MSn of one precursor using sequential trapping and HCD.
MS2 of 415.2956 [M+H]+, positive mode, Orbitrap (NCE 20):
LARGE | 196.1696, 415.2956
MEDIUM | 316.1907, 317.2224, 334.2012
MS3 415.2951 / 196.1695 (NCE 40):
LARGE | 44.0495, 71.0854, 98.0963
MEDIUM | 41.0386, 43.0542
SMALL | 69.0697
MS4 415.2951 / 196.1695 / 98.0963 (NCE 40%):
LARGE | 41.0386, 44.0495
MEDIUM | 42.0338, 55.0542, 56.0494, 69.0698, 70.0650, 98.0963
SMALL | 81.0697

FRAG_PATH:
C25H39N2O3+, minus C13H17NO2 gives C12H22NO+, minus C6H10O gives C6H12N+
Candidate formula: C25H38N2O3. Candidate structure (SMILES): CCC(CC)C(=O)N1CCCC(COc2ccc(C(=O)N3CCC(C)CC3)cc2)C1. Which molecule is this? 2-ETHYL-1-(3-{[4-(4-METHYLPIPERIDINE-1-CARBONYL)PHENOXY]METHYL}PIPERIDIN-1-YL)BUTAN-1-ONE.
